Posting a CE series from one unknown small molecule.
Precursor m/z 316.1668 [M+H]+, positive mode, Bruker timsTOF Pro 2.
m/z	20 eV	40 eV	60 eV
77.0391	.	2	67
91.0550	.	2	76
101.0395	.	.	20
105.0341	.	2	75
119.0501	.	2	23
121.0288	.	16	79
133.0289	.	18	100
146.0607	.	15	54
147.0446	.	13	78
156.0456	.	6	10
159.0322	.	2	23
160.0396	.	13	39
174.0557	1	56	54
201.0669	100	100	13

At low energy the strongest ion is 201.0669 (C11H9N2O2+), but at high energy 133.0289 (C8H5O2+) outgrows it.
FORMULA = C17H21N3O3
SMILES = CC1COCCN(C(=O)c2ccccc2Oc2cnn(C)c2)C1
